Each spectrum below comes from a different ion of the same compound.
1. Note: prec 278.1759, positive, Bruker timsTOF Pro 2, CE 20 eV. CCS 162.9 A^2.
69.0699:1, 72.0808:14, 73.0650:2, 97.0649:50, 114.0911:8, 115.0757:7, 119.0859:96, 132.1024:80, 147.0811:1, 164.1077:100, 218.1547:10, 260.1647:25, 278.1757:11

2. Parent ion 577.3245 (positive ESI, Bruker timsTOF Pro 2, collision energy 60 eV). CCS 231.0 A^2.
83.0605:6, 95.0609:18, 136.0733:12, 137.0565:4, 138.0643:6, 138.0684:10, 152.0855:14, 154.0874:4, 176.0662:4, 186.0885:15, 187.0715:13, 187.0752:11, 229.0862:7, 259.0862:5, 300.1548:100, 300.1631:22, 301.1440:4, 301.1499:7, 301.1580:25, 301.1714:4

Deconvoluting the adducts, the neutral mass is 277.1686 from 278.1759 as [M+H]+; 277.1676 from 577.3245 as [2M+Na]+.
Formula: C16H23NO3
Fragments: from the [M+H]+ precursor, 260.1647 C16H22NO2+; 164.1077 C10H14NO+; 132.1024 C6H14NO2+; 119.0859 C9H11+; 97.0649 C6H9O+
Smiles: CCC(C)(CC(=O)O)NC(=O)Cc1cc(C)ccc1C
Name: 3-[2-(2,5-dimethylphenyl)acetamido]-3-methylpentanoic acid
